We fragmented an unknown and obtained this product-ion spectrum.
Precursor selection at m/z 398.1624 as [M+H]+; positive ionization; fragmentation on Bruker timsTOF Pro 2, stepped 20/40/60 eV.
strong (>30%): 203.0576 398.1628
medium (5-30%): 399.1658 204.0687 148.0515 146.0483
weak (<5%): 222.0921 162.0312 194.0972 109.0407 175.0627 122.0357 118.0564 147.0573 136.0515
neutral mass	397.1539
precursor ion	C23H20N5O2+
fragments	222.0921 C15H12NO+; 203.0576 C9H7N4O2+
formula	C23H19N5O2
rdbe	17
groups	amide; benzene ring; pyrazole
smiles	c12ccccc1C(c1ccccc1)CN2C(=O)c1cnn(-c2ccc(=O)[nH]n2)c1C
